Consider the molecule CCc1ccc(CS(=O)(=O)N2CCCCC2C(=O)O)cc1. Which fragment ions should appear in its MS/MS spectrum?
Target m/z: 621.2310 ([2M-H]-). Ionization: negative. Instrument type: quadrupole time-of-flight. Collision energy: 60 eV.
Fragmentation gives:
(128.0725 100) "C6H10NO2-"
(183.0452 19)
(63.9633 7) "O2S-"
(310.1113 3) "C15H20NO4S-"
Ion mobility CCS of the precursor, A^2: 242.0
